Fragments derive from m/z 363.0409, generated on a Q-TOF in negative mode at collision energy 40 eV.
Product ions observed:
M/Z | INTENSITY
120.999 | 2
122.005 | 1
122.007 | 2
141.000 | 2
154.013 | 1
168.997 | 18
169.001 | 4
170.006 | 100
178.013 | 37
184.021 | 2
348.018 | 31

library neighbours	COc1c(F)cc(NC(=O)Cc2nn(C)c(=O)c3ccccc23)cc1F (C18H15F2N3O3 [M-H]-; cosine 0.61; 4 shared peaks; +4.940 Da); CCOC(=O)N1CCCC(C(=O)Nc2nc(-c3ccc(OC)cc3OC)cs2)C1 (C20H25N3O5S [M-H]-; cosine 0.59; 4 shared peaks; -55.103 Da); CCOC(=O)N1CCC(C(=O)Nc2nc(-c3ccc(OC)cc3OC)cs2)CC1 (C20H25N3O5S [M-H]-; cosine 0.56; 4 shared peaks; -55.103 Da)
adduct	[M-H]-
candidate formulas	C12H14F2N4O3S2 (+1.8 ppm), C17H11F3N2O2S (-3.2 ppm), C13H17Cl2F3O4 (+7.1 ppm); 161 CHNOPSFCl formulas within 10 ppm
formula	C17H11F3N2O2S
fragments	348.018 C16H7F3N2O2S-; 178.013 C9H5FNS-; 170.006 C7H2F2NO2-
neutral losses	CH3 (a methyl radical) to 348.018
smiles	COc1c(F)cc(NC(=O)c2cnc(-c3ccccc3F)s2)cc1F
